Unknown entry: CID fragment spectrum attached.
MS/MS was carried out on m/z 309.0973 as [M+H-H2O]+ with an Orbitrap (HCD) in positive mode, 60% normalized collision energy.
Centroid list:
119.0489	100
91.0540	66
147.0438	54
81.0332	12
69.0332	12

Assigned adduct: [M+H-H2O]+. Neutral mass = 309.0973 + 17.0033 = 326.1006 Da.
The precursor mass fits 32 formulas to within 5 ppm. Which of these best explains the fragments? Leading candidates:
C11H15ClN8O2 -0.2 ppm, 100%
C10H15N8O3P +0.4 ppm, 100%
C15H18O8 +1.3 ppm, 100%
C16H22O3S2 -1.4 ppm, 100%
C16H14N4O4 -2.8 ppm, 100%
Fragment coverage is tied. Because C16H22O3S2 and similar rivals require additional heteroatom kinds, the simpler C15H18O8 is chosen (+1.3 ppm; RDBE 7).
Candidate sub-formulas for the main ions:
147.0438 C9H7O2+, loss of an anhydrohexose (C6H10O5)
119.0489 C8H7O+, loss of C7H10O6
91.0540 C7H7+, loss of C8H10O7; benzyl/tropylium
81.0332 C5H5O+, loss of C10H12O6
69.0332 C4H5O+, loss of C11H12O6
Putative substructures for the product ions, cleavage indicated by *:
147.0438 *C(=O)C=Cc1ccccc1O
119.0489 *C=Cc1ccccc1O
Compound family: Cinnamic acids and derivatives / Hydroxycinnamic acids and derivatives
Formula C15H18O8 - structure O=C(C=Cc1ccccc1O)OC1OC(CO)C(O)C(O)C1O.
